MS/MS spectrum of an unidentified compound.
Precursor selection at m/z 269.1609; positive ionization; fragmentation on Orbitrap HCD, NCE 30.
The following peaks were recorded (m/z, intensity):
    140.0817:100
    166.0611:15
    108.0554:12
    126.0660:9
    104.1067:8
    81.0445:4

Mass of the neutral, [M+H]+ basis: 269.1609 - 1.0073 = 268.1536 Da
Tolerance 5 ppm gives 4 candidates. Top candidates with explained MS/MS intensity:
C12H20N4O3 +0.3 ppm, 100%
C7H21ClN8O +3.5 ppm, 15%
C9H21FN4O4 -4.0 ppm, 5%
The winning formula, C12H20N4O3, shows a +0.3 ppm deviation and RDBE 5.
Diagnostic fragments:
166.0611 C7H8N3O2+, loss of C5H13NO
140.0817 C6H10N3O+, loss of C6H11NO2
126.0660 C5H8N3O+, loss of C7H13NO2
108.0554 C5H6N3+, loss of C7H15NO3
104.1067 C5H14NO+, loss of C7H7N3O2
81.0445 C4H5N2+, loss of C8H16N2O3
Which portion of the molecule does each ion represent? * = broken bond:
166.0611 *C(=O)Nc1nccc(COC)n1
140.0817 *Nc1nccc(COC)n1
126.0660 *Nc1nccc(CO*)n1
108.0554 *Cc1ccnc(N*)n1
We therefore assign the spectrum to COCc1ccnc(NC(=O)NC(CO)C(C)C)n1, a compound of formula C12H20N4O3.
